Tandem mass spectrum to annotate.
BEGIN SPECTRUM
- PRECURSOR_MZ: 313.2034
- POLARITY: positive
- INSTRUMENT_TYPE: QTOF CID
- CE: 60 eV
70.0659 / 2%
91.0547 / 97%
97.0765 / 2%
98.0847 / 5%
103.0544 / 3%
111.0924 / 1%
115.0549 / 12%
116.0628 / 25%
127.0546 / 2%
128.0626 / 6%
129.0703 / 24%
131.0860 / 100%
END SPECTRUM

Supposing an [M+H]+ ion, M works out to 313.2034 - 1.0073 = 312.1961 Da.
Mass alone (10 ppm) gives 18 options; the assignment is C18H24N4O, error +3.6 ppm, RDBE 9.
Proposed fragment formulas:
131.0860 C10H11+, loss of C8H14N4O
129.0703 C10H9+, loss of C8H16N4O
116.0628 C9H8+, loss of C9H17N4O
115.0549 C9H7+, loss of C9H18N4O
91.0547 C7H7+, loss of C11H18N4O; benzyl/tropylium
Fragment-to-structure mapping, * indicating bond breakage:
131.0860 *CC1CCc2ccccc21
129.0703 *CC1CCc2ccccc21
116.0628 *C1CCc2ccccc21
115.0549 *C1CCc2ccccc21
Hit: 4-[(2,3-dihydro-1H-inden-1-yl)methyl]-1-methyl-2-(3-methyl-1,2,4-oxadiazol-5-yl)piperazine, C18H24N4O, Cc1noc(C2CN(CC3CCc4ccccc43)CCN2C)n1
